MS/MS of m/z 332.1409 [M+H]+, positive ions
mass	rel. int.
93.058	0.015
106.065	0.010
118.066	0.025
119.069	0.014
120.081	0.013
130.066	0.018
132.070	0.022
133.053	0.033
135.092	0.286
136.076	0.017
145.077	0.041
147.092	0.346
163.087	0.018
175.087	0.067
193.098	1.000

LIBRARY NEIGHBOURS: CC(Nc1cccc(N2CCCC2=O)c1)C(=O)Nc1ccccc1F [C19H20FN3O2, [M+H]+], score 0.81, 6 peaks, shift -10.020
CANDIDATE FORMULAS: C17H18FN3O3 (+1.2 ppm), C9H22FN5O5S (+3.2 ppm), C15H15F2N7 (-6.3 ppm), C11H27Cl2N5S (-8.5 ppm); 55 CHNOPSFCl formulas within 10 ppm
FORMULA: C17H18FN3O3
SMILES: CC(Nc1cccc(NC(=O)CO)c1)C(=O)Nc1cccc(F)c1
INSTRUMENT: Bruker timsTOF Pro 2
COLLISION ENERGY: 40 eV
CCS: 185.2
